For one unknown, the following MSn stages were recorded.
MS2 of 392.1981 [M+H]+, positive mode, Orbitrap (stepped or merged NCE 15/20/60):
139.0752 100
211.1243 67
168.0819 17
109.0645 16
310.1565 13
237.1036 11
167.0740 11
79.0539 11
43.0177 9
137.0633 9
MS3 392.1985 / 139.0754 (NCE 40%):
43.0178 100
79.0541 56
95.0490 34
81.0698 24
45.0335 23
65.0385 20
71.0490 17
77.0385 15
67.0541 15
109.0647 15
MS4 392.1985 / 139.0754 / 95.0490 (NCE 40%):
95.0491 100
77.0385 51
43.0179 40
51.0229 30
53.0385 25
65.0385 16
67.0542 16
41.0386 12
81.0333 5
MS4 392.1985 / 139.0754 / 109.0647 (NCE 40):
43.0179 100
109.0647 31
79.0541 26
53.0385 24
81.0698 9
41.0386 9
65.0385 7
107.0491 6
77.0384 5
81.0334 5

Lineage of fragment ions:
C20H27FN3O4+, minus C12H16FN3O2 gives C8H11O2+, minus C2H4O gives C6H7O+
C20H27FN3O4+, minus C12H16FN3O2 gives C8H11O2+, minus CH2O gives C7H9O+
1. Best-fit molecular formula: C20H26FN3O4
2. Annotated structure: COCC(NC(=O)N1CCN(c2ccc(F)c(OC)c2)CC1)c1ccc(C)o1
